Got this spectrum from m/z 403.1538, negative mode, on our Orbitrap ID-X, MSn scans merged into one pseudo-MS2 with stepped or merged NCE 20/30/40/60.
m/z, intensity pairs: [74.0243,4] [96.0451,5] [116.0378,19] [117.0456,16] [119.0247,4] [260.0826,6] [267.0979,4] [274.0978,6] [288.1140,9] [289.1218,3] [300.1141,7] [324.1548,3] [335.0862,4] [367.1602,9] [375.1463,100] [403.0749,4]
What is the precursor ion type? [M-H]-
Top-ranked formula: C21H20N6O3
What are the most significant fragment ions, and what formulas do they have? 375.1463 C21H19N4O3-; 96.0451 C5H6NO-; 74.0243 C2H4NO2-
Report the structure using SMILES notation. O=C1COCC(CC2CN(C(=O)c3cccc(-n4cnnn4)c3)c3ccccc32)N1
